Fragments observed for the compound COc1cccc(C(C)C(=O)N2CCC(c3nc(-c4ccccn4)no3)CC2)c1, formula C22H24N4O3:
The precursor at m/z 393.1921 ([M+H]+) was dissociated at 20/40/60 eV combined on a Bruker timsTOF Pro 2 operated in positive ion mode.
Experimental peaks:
m/z 77.0397[3]; 79.0550[4]; 84.0816[4]; 103.0551[5]; 105.0709[15]; 112.0767[6]; 120.0571[12]; 135.0817[50]; 231.1249[49]; 375.1825[2]; 393.1929[100].
Collision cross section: 181.2
